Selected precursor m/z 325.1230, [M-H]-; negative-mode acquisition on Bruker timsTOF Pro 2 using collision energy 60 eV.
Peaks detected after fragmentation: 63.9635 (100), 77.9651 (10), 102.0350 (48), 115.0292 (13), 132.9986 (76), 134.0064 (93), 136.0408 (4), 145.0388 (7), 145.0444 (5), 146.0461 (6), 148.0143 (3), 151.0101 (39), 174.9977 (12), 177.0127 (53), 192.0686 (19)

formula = C15H22N2O4S
smiles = CC1(CS(=O)(=O)NCc2cccc(C(N)=O)c2)CCOCC1
